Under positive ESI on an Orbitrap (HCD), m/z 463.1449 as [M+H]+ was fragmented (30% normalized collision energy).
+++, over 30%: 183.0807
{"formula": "C21H20F6N2O3", "fragments": "183.0807 C13H11O+", "class": "Benzenoids > Benzene and substituted derivatives > Diphenylethers", "smiles": "O=C(OC(C(F)(F)F)C(F)(F)F)N1CCN(Cc2cccc(Oc3ccccc3)c2)CC1"}
